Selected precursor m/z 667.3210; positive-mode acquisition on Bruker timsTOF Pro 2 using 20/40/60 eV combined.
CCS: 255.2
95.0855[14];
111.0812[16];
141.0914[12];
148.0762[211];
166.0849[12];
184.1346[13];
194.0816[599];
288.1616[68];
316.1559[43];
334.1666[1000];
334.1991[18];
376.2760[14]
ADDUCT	[2M+H]+
FORMULA	C18H23NO5
FRAGMENTS	334.1666 C18H24NO5+, 194.0816 C10H12NO3+, 148.0762 C9H10NO+
GROUPS	carboxylic acid; amide; benzene ring
SMILES	O=C(O)C1c2ccccc2OCCN1C(=O)CCC1CCOCC1
